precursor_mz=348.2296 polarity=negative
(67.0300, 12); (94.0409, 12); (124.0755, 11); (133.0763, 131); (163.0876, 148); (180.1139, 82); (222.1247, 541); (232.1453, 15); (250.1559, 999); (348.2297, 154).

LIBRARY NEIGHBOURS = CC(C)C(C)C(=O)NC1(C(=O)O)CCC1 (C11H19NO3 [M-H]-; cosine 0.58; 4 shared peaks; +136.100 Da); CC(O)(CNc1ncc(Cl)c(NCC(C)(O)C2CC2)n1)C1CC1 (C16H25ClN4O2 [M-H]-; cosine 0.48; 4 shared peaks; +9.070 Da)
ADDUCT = [M-H]-
FORMULA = C19H31N3O3
PRECURSOR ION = C19H30N3O3-
FRAGMENTS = 250.1559 C13H20N3O2-; 222.1247 C11H16N3O2-; 180.1139 C9H14N3O-; 163.0876 C9H11N2O-; 133.0763 C8H9N2-
GROUPS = amide, alcohol, imidazole
SMILES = CCn1ccnc1C(NC(=O)CC1(O)CCCCC1)C1CCOCC1
NAME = N-[(1-ethyl-1H-imidazol-2-yl)(oxan-4-yl)methyl]-2-(1-hydroxycyclohexyl)acetamide
INSTRUMENT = Bruker timsTOF Pro 2
COLLISION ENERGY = 20/40/60 eV combined
CCS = 196.3
